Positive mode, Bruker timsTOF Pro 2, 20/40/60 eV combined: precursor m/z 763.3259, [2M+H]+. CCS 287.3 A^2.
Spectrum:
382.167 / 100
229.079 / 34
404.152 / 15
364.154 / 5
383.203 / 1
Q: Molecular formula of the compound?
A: C20H20FN5O2
Q: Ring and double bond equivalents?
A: 13
